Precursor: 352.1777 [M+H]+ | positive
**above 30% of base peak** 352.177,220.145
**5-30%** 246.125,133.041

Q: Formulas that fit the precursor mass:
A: C11H23ClFN9O (+1.7 ppm), C19H21N5O2 (+2.6 ppm), C15H27ClFN3O3 (-5.9 ppm), C16H25N5O2S (-7.0 ppm), C12H26N5O5P (+9.3 ppm); 38 CHNOPSFCl formulas within 10 ppm
Q: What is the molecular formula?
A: C19H21N5O2
Q: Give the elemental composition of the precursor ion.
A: C19H22N5O2+
Q: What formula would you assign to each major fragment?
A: 246.125 C13H16N3O2+; 220.145 C12H18N3O+; 133.041 C7H5N2O+
Q: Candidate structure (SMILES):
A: Cc1[nH]c(C#N)cc1C(=O)N1CC2CCCC2(c2nnc(C3CC3)o2)C1
Q: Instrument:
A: Bruker timsTOF Pro 2
Q: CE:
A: 20 eV
Q: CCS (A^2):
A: 189.4
